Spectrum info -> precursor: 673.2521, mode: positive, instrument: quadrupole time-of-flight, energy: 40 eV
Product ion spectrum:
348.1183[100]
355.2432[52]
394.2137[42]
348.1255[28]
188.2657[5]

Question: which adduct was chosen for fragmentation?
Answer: [2M+Na]+
Question: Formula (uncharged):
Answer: C19H19NO4
Question: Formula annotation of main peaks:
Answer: 348.1183 C19H19NNaO4+
